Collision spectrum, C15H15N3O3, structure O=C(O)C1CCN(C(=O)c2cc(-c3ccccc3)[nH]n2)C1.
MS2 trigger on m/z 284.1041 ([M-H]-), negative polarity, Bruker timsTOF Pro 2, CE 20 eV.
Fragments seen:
143.061 (13.2) "C9H7N2-"; 186.067 (19.8) "C10H8N3O-"; 240.114 (100.0) "C14H14N3O-"; 266.093 (11.1) "C15H12N3O2-"; 284.104 (82.2) "C15H14N3O3-"
CCS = 169.9
